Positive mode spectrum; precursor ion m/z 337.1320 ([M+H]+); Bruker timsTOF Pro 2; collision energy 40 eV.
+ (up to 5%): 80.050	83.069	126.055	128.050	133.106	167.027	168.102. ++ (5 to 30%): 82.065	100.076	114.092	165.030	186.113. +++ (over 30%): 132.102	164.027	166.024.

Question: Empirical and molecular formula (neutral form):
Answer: C17H21ClN2O3
Question: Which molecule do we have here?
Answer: 3-(5-chloro-1H-indol-1-yl)-1-[(2S,4S)-2-(hydroxymethyl)-4-methoxypyrrolidin-1-yl]propan-1-one
Question: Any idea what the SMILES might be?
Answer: COC1CC(CO)N(C(=O)CCn2ccc3cc(Cl)ccc32)C1
